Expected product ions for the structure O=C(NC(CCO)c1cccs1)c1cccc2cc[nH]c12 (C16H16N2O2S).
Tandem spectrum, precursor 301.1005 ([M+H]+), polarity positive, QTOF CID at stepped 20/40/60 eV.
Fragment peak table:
67.0549:2;77.0397:8;78.0474:3;97.0111:48;109.0111:2;111.0268:100;
116.0505:3;123.0271:8;141.0372:56;142.0659:3;144.0446:6;161.0711:2;
170.0612:7;210.0378:6;211.0452:4;284.0749:8
Ion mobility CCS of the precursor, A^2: 166.0
